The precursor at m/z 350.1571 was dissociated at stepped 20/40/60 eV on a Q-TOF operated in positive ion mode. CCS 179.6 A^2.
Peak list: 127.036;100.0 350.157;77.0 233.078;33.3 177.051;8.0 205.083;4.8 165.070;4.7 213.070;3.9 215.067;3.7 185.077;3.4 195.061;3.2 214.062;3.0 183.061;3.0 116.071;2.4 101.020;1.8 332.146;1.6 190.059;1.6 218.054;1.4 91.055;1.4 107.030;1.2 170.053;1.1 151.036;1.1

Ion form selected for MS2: [M+H]+
Neutral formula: C19H21F2NO3
Which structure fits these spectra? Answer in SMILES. OCC1CC(O)CN1Cc1cccc(OCc2ccc(F)cc2F)c1
Name: (3S,5S)-1-({3-[(2,4-difluorophenyl)methoxy]phenyl}methyl)-5-(hydroxymethyl)pyrrolidin-3-ol
